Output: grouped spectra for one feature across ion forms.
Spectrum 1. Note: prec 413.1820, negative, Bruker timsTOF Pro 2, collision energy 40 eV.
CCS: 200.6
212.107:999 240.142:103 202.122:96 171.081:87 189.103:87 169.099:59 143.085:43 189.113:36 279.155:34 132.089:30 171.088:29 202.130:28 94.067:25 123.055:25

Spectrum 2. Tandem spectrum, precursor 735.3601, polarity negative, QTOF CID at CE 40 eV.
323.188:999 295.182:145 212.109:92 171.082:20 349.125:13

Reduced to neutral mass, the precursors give 368.1838 from 413.1820 as [M+HCOO]-, 368.1837 from 735.3601 as [2M-H]-.
Which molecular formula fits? C20H24N4O3
Determine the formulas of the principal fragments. from the [2M-H]- precursor, 323.188 C19H23N4O-, 212.109 C14H14NO-
Enter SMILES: Cc1ccc(C2CC2C(=O)N2CCCC(n3cc(C(=O)O)nn3)C2)cc1C
